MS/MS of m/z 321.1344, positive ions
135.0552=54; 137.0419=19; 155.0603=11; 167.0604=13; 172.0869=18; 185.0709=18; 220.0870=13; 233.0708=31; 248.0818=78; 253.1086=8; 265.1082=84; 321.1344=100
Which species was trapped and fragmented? [M+H]+. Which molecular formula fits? C18H16N4O2. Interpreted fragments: 265.1082 C15H13N4O+; 248.0818 C15H10N3O+; 233.0708 C15H9N2O+; 172.0869 C10H10N3+; 135.0552 C7H7N2O+. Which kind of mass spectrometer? Orbitrap ID-X. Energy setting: 30% (normalized).
